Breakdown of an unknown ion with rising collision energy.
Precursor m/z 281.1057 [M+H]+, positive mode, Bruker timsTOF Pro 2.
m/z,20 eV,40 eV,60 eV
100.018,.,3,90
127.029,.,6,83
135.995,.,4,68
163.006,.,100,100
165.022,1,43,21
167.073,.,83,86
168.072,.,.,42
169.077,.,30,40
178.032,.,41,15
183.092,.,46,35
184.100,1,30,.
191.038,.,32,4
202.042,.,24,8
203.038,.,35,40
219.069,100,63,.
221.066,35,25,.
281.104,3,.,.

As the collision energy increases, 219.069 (C12H12ClN2+) gives way to 163.006 (C8H4ClN2+) as the dominant ion.
Give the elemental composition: C14H17ClN2O2
Q: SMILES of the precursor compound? N#Cc1cccc(Cl)c1N1CCCC(OCCO)C1
